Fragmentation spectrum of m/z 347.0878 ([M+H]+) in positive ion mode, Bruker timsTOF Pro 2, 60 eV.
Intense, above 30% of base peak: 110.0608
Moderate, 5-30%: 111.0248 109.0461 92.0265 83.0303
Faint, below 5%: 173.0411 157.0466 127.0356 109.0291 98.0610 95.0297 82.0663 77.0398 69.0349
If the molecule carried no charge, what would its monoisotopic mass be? 346.0799. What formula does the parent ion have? C14H17F2N2O4S+. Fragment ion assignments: 83.0303 C2H5F2O+; 82.0663 C5H8N+. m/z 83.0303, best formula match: C2H5F2O+. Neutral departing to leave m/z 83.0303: C12H12N2O3S. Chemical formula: C14H16F2N2O4S. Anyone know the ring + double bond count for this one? 7. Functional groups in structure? sulfonamide, benzene ring. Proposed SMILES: Cc1nc(CNS(=O)(=O)c2ccc(OCC(F)F)cc2)oc1C.
